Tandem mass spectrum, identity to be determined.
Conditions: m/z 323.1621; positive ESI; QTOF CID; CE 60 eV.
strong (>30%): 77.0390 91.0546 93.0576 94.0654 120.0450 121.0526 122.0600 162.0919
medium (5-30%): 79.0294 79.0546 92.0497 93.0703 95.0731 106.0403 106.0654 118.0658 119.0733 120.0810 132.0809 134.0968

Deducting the [M+H]+ adduct from the precursor gives 323.1621 - 1.0073 = 322.1548 Da.
39 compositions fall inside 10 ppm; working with C17H18N6O (+1.9 ppm; RDBE 12).
Which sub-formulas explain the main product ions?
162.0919 C10H12NO+, loss of C7H7N5
120.0450 C7H6NO+, loss of C10H13N5
93.0576 C6H7N+, loss of C11H12N5O
91.0546 C7H7+, loss of C10H12N6O
77.0390 C6H5+, loss of C11H14N6O
Here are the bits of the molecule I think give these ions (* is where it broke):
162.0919 *C(=O)c1cc(C)n(C2CC2)c1C
120.0450 *C(=O)c1cc(C)n(*)c1C
93.0576 *c1cc(C)n(*)c1C
Our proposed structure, c1(C)c(C(=O)Nc2cnn(-c3ncccn3)c2)cc(C)n1C1CC1, matches the formula C17H18N6O.
